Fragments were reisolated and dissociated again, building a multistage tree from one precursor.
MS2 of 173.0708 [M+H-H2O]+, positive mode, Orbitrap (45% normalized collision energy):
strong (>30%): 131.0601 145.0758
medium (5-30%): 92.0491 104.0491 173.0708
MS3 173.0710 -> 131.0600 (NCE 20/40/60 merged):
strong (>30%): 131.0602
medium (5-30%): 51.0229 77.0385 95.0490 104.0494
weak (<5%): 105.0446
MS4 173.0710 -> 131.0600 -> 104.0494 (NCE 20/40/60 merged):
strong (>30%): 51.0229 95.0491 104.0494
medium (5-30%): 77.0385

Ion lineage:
C10H9N2O+ -(C2H2O)-> C8H7N2+ -(CHN)-> C7H6N+
1. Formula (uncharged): C10H10N2O2
2. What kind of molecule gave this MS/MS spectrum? Organoheterocyclic compounds / Benzimidazoles
3. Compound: Procodazole
4. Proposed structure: O=C(O)CCc1nc2ccccc2[nH]1
